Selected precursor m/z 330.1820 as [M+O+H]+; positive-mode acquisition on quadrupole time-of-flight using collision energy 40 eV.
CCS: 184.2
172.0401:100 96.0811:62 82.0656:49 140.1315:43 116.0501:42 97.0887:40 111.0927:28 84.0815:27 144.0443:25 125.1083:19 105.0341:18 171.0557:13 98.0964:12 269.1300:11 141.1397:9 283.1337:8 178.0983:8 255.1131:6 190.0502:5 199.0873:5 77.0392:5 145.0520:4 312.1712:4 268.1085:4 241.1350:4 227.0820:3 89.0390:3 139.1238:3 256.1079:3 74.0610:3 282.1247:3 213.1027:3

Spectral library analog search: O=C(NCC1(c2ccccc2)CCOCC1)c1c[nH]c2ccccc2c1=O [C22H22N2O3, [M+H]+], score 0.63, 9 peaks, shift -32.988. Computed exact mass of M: 313.1790. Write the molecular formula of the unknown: C18H23N3O2. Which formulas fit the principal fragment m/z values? 172.0401 C10H6NO2+, 96.0811 C6H10N+, 82.0656 C5H8N+. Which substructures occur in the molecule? amide; tertiary amine; benzene ring; pyrrolidine. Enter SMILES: CCN1CCC(N(CC)C(=O)c2coc(-c3ccccc3)n2)C1.
